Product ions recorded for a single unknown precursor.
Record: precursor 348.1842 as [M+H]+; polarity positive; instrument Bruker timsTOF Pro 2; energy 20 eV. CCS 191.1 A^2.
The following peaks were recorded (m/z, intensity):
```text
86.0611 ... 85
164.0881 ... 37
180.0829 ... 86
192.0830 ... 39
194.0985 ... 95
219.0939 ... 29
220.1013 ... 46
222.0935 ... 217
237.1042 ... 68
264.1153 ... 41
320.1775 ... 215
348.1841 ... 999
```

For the [M+H]+ case the neutral comes to 348.1842 - 1.0073 = 347.1769 Da.
Accurate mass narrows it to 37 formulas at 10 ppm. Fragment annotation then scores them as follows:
C17H22FN5O2 +3.4 ppm, 100%
C20H21N5O +6.7 ppm, 96%
C12H25N7O3S +8.5 ppm, 97%
Result: C17H22FN5O2 explains the most MS/MS signal at +3.4 ppm, RDBE 9.
Sub-formulas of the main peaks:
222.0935 C12H13FNO2+, loss of C5H10N4
220.1013 C10H11FN5+, loss of C7H12O2
194.0985 C11H13FNO+, loss of C6H10N4O
180.0829 C10H11FNO+, loss of C7H12N4O
86.0611 C4H8NO+, loss of C13H15FN4O
Which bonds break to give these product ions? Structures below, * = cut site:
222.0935 *CC(=O)N1CCOC(c2ccc(F)cc2)C1
180.0829 *N1CCOC(c2ccc(F)cc2)C1
86.0611 *C1CN(*)CCO1
Candidate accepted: CC(C)(C)c1nnnn1CC(=O)N1CCOC(c2ccc(F)cc2)C1, C17H22FN5O2.
